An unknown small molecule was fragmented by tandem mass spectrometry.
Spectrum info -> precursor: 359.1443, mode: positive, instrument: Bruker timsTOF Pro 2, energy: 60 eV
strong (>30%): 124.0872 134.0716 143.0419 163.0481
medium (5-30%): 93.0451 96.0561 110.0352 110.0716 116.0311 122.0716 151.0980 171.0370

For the [M+H]+ case the neutral comes to 359.1443 - 1.0073 = 358.1370 Da.
Mass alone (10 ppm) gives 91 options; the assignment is C14H17F3N6O2, error +1.4 ppm, RDBE 8.
Can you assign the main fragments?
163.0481 C6H6F3N2+, loss of C8H12N4O2
151.0980 C7H11N4+, loss of C7H7F3N2O2
143.0419 C6H5F2N2+, loss of C8H13FN4O2
134.0716 C7H8N3+, loss of C7H10F3N3O2
124.0872 C6H10N3+, loss of C8H8F3N3O2
Which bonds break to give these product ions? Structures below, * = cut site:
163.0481 *Cn1cc(C)c(C(F)(F)F)n1
Correct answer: Cc1n[nH]c(C2OCCC2NC(=O)Cn2cc(C)c(C(F)(F)F)n2)n1 with formula C14H17F3N6O2
